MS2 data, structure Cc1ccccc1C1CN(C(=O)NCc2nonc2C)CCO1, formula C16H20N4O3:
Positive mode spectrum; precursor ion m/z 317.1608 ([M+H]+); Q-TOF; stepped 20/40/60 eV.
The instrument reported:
# Tall (> 30 %)
178.1235 [C11H16NO+]
# Medium (5–30 %)
91.0547 [C7H7+],105.0703 [C8H9+],115.0547 [C9H7+],117.0680,133.0896 [C9H11N+],204.1026 [C12H14NO2+],317.1615 [C16H21N4O3+]
